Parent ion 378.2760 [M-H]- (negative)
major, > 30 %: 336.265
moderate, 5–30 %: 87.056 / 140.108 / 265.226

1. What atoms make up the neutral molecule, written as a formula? C21H37N3O3
2. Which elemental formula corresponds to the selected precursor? C21H36N3O3-
3. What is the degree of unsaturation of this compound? 5
4. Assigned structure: CC(=O)N(C)CC(=O)NCC1CCC(CNC(=O)C2CCC(C)CC2)CC1
5. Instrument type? Bruker timsTOF Pro 2
6. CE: 40 eV
7. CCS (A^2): 208.3
